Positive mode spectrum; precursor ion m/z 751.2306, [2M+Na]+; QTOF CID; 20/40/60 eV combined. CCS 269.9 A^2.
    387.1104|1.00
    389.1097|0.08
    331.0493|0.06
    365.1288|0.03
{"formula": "C16H20N4O4S", "precursor_ion": "C32H40N8NaO8S2+", "smiles": "COc1ccc(OC)c(S(=O)(=O)Nc2nn(C(C)(C)C)cc2C#N)c1", "name": "N-(1-tert-butyl-4-cyano-1H-pyrazol-3-yl)-2,5-dimethoxybenzene-1-sulfonamide"}
